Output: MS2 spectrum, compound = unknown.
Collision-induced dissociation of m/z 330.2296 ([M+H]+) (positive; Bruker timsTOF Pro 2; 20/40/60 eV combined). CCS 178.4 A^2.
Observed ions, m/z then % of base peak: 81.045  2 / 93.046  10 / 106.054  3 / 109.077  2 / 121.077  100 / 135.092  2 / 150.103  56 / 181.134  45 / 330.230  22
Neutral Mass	329.2216
Fragments	181.134 C10H17N2O+; 150.103 C8H12N3+; 121.077 C7H9N2+; 93.046 C5H5N2+
Formula	C18H27N5O
Rdbe	8
Groups	secondary amine; pyrazole
Smiles	C1CCOC(c2ccnn2CC)C1CNC(C)c1nccnc1C
